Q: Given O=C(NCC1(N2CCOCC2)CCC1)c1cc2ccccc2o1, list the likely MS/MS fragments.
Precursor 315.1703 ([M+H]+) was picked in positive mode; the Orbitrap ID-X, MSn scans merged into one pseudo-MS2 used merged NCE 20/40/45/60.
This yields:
strong (>30%): 145.0283 89.0385 315.1698
medium (5-30%): 63.0228 228.1019 162.0548 88.0754 157.0759
weak (<5%): 156.0680 154.1225 91.0541 67.0540 126.0911 119.0490 129.0571
